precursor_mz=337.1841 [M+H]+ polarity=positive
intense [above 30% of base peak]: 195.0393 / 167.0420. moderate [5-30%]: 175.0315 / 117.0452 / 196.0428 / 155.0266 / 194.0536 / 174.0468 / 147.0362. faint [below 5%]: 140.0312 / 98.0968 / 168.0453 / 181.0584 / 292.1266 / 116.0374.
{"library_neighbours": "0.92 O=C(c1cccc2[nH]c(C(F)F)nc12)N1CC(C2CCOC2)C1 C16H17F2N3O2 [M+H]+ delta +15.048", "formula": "C17H22F2N4O", "precursor_ion": "C17H23F2N4O+", "groups": "amide, tertiary amine, benzene ring, piperidine, imidazole", "smiles": "CN(C)CC1CCCCN1C(=O)c1cccc2[nH]c(C(F)F)nc12", "instrument": "Bruker timsTOF Pro 2", "collision_energy": "60 eV", "ccs": "173.3"}
